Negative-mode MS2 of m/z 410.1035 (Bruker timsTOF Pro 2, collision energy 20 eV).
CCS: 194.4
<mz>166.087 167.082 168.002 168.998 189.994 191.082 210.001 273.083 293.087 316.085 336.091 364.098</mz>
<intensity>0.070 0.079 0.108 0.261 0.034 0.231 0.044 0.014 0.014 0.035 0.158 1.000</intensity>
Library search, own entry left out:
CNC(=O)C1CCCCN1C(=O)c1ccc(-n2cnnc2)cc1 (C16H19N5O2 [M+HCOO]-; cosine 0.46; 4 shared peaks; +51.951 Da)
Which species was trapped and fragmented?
[M+HCOO]-
Mass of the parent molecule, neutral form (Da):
365.1055
Give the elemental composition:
C16H17ClFN5O2
Structure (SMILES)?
NC(=O)C1(NC(=O)c2cn(-c3cccc(Cl)c3F)nn2)CCCCC1
